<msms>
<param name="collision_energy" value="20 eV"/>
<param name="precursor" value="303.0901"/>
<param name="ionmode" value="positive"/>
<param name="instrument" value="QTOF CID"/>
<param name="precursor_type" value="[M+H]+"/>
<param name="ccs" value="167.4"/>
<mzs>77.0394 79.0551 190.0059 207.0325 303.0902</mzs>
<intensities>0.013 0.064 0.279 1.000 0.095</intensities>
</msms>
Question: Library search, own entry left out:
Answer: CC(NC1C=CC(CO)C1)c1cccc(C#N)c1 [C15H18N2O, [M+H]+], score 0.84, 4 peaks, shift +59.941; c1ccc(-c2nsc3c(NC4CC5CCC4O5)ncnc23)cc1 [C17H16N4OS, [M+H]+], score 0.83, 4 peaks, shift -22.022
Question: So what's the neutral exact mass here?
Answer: 302.0822
Question: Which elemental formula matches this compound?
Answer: C16H15ClN2O2
Question: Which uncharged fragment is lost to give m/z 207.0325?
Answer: C6H8O
Question: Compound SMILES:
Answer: O=C(NC1C=CC(CO)C1)c1cc(Cl)cc2cccnc12
